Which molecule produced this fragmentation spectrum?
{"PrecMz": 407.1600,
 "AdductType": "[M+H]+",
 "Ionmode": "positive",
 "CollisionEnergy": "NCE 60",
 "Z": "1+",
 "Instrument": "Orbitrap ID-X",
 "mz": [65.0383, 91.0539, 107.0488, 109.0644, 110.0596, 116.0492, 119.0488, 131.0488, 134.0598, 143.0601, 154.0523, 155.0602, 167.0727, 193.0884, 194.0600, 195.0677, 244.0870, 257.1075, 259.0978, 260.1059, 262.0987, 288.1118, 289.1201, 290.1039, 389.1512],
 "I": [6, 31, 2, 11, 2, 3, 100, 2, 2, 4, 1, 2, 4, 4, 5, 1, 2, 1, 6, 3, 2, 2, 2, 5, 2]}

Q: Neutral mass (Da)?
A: 406.1542
Q: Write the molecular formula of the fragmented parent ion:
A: C24H19N6O+
Q: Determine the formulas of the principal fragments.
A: 194.0600 C13H8NO+; 193.0884 C14H11N+; 167.0727 C12H9N+; 119.0488 C8H7O+; 91.0539 C7H7+
Q: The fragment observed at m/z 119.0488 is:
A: C8H7O+
Q: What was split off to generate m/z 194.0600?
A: C11H11N5
Q: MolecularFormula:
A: C24H18N6O
Q: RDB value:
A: 19
Q: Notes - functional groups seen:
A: amide, benzene ring, pyridine
Q: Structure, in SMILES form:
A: Cc1ccccc1C(=O)Nc1ccc(-c2ccc3nnc(-c4ccccn4)n3n2)cc1
